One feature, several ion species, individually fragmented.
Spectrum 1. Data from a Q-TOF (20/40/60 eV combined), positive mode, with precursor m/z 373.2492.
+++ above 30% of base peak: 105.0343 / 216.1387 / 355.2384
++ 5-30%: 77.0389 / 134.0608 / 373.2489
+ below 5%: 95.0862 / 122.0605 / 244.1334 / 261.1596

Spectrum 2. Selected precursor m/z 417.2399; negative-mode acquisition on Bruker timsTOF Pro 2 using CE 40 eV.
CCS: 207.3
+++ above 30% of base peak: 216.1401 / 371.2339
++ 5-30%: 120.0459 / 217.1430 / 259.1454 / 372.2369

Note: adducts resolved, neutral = 372.2419 from 373.2492 as [M+H]+; 372.2417 from 417.2399 as [M+HCOO]-.
Formula	C22H32N2O3
Fragments	from the [M+HCOO]- precursor, 371.2339 C22H31N2O3-, 259.1454 C15H19N2O2-, 216.1401 C14H18NO-, 120.0459 C7H6NO-
Smiles	CCC1(C(=O)NCC2CCCCC2O)CCN(C(=O)c2ccccc2)CC1
